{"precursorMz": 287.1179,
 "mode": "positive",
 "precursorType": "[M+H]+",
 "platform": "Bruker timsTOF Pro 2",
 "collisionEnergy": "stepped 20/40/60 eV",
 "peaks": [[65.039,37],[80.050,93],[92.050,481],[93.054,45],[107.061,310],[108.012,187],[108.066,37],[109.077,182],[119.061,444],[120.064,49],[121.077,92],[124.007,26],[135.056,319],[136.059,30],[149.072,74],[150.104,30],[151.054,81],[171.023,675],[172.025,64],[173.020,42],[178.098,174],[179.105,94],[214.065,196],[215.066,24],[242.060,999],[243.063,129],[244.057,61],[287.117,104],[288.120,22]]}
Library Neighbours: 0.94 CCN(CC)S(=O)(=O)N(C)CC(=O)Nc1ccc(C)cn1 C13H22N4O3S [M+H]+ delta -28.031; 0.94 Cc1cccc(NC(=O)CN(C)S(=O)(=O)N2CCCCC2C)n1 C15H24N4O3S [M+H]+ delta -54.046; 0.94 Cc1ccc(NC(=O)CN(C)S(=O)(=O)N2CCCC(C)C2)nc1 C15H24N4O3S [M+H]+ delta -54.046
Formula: C11H18N4O3S
Fragments: 242.060 C9H12N3O3S+; 214.065 C8H12N3O2S+; 135.056 C7H7N2O+; 119.061 C7H7N2+; 109.077 C6H9N2+; 108.012 C2H6NO2S+; 107.061 C6H7N2+; 92.050 C6H6N+
Groups: amide, sulfonamide, pyridine
Smiles: c1(C)ccc(NC(=O)CN(C)S(=O)(=O)N(C)C)nc1
